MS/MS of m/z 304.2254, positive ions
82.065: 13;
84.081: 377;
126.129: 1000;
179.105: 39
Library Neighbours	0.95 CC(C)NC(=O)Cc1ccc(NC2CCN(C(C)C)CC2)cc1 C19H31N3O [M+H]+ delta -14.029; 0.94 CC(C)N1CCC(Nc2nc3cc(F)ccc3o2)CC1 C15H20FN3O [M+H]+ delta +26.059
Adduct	[M+H]+
Formula	C15H25N7
Fragments	179.105 C7H11N6+; 126.129 C8H16N+; 84.081 C5H10N+
Smiles	CC(C)N1CCC(N(C)c2nc(N)c3cnn(C)c3n2)CC1
Name	N1,6-dimethyl-N6-[1-(propan-2-yl)piperidin-4-yl]-1H-pyrazolo[3,4-d]pyrimidine-4,6-diamine
Instrument	Bruker timsTOF Pro 2
Collision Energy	40 eV
Ccs	170.7
